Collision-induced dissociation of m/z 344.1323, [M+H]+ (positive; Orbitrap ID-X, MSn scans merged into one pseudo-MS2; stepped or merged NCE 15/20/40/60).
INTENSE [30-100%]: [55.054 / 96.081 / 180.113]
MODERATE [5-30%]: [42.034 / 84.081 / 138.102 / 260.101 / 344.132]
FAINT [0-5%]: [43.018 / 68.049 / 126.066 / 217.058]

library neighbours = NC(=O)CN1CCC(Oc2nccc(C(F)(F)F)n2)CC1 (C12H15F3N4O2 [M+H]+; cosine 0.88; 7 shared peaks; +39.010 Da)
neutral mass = 343.1256
formula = C14H16F3N5O2
fragments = 260.101 C11H13F3N3O+; 180.113 C9H14N3O+; 138.102 C7H12N3+; 96.081 C6H10N+; 84.081 C5H10N+; 55.054 C4H7+; 43.018 C2H3O+; 42.034 C2H4N+
diagnostic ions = 84.081 = tetrahydropyridinium (piperidine type)
smiles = Cc1nc(CN2CCC(Oc3nccc(C(F)(F)F)n3)CC2)no1
